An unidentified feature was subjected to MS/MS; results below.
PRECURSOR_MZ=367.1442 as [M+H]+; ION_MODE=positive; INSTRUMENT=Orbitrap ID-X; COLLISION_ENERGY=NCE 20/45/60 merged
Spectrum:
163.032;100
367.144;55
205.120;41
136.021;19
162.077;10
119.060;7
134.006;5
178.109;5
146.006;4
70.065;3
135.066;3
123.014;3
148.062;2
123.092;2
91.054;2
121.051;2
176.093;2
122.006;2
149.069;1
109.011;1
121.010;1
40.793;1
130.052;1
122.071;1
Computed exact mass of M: 366.1375. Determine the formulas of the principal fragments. 205.120 C9H13N6+, 163.032 C8H7N2S+, 162.077 C7H8N5+, 134.006 C7H4NS+, 119.060 C7H7N2+. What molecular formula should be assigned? C17H18N8S. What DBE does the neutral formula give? 13. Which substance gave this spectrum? 1-{[3-(THIOPHEN-2-YL)-1H-PYRAZOL-4-YL]METHYL}-4-{[1,2,4]TRIAZOLO[4,3-B]PYRIDAZIN-7-YL}PIPERAZINE. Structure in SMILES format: C1CN(c2cnn3cnnc3c2)CCN1Cc1cn[nH]c1-c1cccs1.
